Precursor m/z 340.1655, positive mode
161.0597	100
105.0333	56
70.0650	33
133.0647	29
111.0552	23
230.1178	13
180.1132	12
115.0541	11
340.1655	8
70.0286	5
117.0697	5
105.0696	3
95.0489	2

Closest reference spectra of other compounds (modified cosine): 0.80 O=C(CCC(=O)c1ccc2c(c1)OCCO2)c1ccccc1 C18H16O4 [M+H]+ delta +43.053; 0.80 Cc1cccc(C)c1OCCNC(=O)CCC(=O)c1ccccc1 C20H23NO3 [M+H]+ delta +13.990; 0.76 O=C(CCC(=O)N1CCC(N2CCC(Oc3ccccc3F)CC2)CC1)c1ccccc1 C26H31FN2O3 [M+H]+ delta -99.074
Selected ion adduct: [M+H]+
Which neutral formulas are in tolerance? C19H21N3O3 (-0.2 ppm), C11H23ClFN7O2 (-1.0 ppm), C14H30ClN3S2 (+3.7 ppm), C12H18FN9O2 (+4.3 ppm); 22 CHNOPSFCl formulas within 5 ppm
What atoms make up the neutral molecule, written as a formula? C19H21N3O3
Formula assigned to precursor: C19H22N3O3+
Are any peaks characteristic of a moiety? 105.0333 = benzoyl, 70.0650 = pyrrolinium (proline/pyrrolidine immonium)
Candidate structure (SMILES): Cc1nccc(OC2CCN(C(=O)CCC(=O)c3ccccc3)C2)n1
Which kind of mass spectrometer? Orbitrap ID-X
CE: stepped or merged NCE 15/20/30/60
